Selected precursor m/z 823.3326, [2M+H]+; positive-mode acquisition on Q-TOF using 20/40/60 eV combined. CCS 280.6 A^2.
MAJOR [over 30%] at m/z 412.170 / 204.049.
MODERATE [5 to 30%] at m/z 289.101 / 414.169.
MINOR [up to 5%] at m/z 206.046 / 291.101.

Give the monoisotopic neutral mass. 411.1617
Give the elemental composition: C22H25N3O3S
Which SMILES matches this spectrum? CCN(CC(=O)Nc1cccc(OC)c1)C(=O)c1sc2nc(C)cc(C)c2c1C
